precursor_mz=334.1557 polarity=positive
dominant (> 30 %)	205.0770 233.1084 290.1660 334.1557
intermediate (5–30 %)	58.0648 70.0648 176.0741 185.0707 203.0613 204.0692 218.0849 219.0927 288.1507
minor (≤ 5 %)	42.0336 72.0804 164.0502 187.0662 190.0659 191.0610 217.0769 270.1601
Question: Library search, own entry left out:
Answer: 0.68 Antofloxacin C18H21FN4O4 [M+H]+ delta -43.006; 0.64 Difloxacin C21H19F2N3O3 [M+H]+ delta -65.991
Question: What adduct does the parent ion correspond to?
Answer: [M+H]+
Question: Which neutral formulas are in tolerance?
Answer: C17H20FN3O3 (-1.3 ppm), C12H23F4N3OS (-4.1 ppm), C11H26Cl2FN5O (-4.3 ppm), C15H20ClN7 (+4.7 ppm); 25 CHNOPSFCl formulas within 5 ppm
Question: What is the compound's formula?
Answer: C17H20FN3O3
Question: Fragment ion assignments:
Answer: 290.1660 C16H21FN3O+, 233.1084 C13H14FN2O+, 219.0927 C12H12FN2O+, 205.0770 C11H10FN2O+, 204.0692 C11H9FN2O+, 203.0613 C11H8FN2O+, 70.0648 C4H8N+, 58.0648 C3H8N+
Question: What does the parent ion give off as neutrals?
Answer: CO2 (carbon dioxide) to 290.1660
Question: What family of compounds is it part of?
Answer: Organoheterocyclic compounds > Quinolines and derivatives > Quinoline carboxylic acids
Question: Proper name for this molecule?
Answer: Pefloxacin
Question: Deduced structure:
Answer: O=c1c(C(=O)O)cn(CC)c2cc(N3CCN(C)CC3)c(F)cc12
Question: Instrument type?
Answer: Orbitrap ID-X
Question: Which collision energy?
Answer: stepped or merged NCE 20/30/60
